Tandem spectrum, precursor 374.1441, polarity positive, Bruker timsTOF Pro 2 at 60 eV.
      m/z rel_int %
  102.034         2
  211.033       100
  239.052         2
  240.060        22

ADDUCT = [M+H]+
FORMULA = C21H19N5S
FRAGMENTS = 240.060 C13H10N3S+, 211.033 C12H7N2S+
GROUPS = benzene ring; thiophene; imidazole; pyrimidine
NAME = 4-{1-cyclopropyl-1H,4H,5H,6H,7H-imidazo[4,5-c]pyridin-5-yl}-2-(thiophen-3-yl)quinazoline
SMILES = c1ccc2c(N3CCc4c(ncn4C4CC4)C3)nc(-c3ccsc3)nc2c1
